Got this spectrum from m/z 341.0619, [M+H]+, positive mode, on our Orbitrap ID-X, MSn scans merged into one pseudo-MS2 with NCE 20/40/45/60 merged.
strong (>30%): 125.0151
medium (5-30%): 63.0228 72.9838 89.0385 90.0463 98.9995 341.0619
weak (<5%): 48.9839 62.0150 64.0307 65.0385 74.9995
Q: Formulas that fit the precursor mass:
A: C19H10F2O4 (-0.3 ppm), C17H13ClN4S (-0.9 ppm), C12H10F2N6O2S (-2.3 ppm), C13H11F2N4O3P (+2.8 ppm), C22H9FO3 (+3.1 ppm); 60 CHNOPSFCl formulas within 5 ppm
Q: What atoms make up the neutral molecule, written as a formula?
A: C17H13ClN4S
Q: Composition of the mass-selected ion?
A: C17H14ClN4S+
Q: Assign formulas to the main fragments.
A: 125.0151 C7H6Cl+; 90.0463 C7H6+; 89.0385 C7H5+
Q: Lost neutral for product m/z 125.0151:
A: C10H8N4S
Q: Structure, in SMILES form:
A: Cn1nc2c3ccccc3n(Cc3ccccc3Cl)c2nc1=S
